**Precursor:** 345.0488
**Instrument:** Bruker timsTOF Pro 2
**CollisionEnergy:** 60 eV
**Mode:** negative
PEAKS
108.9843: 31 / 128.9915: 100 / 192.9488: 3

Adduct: [M-H]-
Candidate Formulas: C14H16ClFN2O3S (+1.9 ppm), C12H21ClFO4PS (-2.9 ppm), C10H14F3N2O6P (+5.5 ppm), C11H20ClO8P (-6.8 ppm); 126 CHNOPSFCl formulas within 10 ppm
Formula: C14H16ClFN2O3S
Smiles: CN(C)C(CNS(=O)(=O)c1ccc(Cl)cc1F)c1ccco1
Name: 4-chloro-N-[2-(dimethylamino)-2-(furan-2-yl)ethyl]-2-fluorobenzene-1-sulfonamide
